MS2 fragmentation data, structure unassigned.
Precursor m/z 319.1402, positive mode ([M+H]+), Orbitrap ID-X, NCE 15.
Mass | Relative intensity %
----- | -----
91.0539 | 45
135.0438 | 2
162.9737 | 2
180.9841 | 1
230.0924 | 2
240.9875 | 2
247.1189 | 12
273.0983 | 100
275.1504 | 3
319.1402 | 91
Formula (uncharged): C15H18N4O4. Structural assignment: C(C)OC(=O)N(C)c1c(N)n(Cc2ccccc2)c(=O)[nH]c1=O.
